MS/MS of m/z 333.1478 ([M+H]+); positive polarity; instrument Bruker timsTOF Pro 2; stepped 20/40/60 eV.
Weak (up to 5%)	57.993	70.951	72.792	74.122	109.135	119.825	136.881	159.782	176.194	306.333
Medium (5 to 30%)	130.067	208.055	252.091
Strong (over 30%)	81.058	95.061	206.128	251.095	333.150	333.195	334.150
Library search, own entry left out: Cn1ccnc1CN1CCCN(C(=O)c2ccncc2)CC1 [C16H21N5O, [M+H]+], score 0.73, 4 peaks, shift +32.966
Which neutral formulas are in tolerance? C17H21ClN4O (+0.4 ppm), C17H29ClS2 (+1.8 ppm), C9H25ClN6O3S (+2.4 ppm), C8H22F2N8S2 (+8.5 ppm), C14H25ClN4OS (-9.7 ppm); 62 CHNOPSFCl formulas within 10 ppm
What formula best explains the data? C17H21ClN4O
Elemental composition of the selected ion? C17H22ClN4O+
State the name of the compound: N-(2-chlorophenyl)-1-[(1-methyl-1H-imidazol-2-yl)methyl]piperidine-4-carboxamide
SMILES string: Cn1ccnc1CN1CCC(C(=O)Nc2ccccc2Cl)CC1
